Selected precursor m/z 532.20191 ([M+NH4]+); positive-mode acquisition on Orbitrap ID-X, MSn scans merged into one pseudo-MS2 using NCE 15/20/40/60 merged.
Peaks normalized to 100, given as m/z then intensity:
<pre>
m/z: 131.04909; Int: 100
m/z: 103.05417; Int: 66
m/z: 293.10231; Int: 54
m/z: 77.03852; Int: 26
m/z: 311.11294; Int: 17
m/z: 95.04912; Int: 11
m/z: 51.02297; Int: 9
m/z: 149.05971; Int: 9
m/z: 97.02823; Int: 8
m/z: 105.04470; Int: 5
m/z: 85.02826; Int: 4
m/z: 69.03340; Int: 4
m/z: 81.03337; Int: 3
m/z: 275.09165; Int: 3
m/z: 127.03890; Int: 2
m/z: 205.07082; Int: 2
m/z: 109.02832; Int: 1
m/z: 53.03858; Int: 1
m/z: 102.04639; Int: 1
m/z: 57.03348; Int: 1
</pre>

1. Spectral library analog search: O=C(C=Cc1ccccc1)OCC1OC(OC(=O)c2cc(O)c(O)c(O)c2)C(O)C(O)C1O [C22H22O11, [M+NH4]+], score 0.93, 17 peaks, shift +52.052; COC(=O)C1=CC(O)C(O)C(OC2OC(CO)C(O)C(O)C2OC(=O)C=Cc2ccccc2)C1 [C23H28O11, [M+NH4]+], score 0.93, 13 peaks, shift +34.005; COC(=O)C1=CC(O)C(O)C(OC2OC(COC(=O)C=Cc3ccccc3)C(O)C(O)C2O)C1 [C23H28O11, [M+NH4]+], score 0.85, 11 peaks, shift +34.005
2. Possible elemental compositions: C23H30O13 (-1.1 ppm), C20H30N6O6S2 (+2.5 ppm), C24H30F3N2O3PS (+2.7 ppm), C14H30ClF3N8O5S (-3.8 ppm), C24H32ClFN2O5S (-4.6 ppm); 233 CHNOPSFCl formulas within 5 ppm
3. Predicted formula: C23H30O13
4. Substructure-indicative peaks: 77.03852 = phenyl
5. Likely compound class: Cinnamic acid esters
6. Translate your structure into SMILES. CC(=O)OC1C(CO)OC(CO)(OC2OC(COC(=O)C=Cc3ccccc3)C(O)C(O)C2O)C1O
